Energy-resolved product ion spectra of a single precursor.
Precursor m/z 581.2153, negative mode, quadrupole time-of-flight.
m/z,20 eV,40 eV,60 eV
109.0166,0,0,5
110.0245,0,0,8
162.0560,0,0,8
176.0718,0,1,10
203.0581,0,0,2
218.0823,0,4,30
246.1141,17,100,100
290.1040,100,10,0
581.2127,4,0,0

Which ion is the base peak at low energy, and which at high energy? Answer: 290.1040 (C15H16NO5-) and 246.1141 (C14H16NO3-), respectively.
Precursor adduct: [2M-H]-
Can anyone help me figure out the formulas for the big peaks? 290.1040 C15H16NO5-; 246.1141 C14H16NO3-; 218.0823 C12H12NO3-
Neutral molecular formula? C15H17NO5
Annotated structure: O=C(O)c1ccc(C(=O)NC2C3CCOC3C23CCC3)o1
